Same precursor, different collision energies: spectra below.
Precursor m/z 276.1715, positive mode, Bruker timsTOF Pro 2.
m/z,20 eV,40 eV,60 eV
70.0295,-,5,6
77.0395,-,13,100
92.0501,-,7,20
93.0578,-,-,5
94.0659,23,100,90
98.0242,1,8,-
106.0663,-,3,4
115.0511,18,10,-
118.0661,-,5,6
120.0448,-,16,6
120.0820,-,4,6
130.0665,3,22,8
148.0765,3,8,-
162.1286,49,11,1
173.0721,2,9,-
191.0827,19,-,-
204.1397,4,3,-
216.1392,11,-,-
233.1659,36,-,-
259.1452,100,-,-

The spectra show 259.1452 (C15H19N2O2+) as the strongest signal at low energy, with 77.0395 (C6H5+) taking its place at high energy.
Adduct	[M+H]+
Fragments	259.1452 C15H19N2O2+; 233.1659 C14H21N2O+; 216.1392 C14H18NO+; 191.0827 C10H11N2O2+; 162.1286 C11H16N+; 130.0665 C9H8N+; 120.0448 C7H6NO+; 115.0511 C4H7N2O2+
Formula	C15H21N3O2
Smiles	C1CC(CN(C(=O)CCNC(N)=O)c2ccccc2)C1
